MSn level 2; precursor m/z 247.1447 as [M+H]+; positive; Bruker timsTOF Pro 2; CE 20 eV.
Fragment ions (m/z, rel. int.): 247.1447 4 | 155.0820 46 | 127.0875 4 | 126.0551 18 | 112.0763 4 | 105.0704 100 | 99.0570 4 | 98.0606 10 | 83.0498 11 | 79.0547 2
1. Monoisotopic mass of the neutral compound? 246.1368
2. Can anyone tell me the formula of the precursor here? C14H19N2O2+
3. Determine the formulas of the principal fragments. 155.0820 C7H11N2O2+, 126.0551 C6H8NO2+, 105.0704 C8H9+
4. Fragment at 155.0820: C7H11N2O2+
5. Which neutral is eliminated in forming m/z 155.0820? C7H8
6. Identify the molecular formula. C14H18N2O2
7. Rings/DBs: 7
8. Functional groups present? imide, urea, benzene ring
9. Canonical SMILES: Cc1cccc(CN2C(=O)NC(C)C(C)C2=O)c1
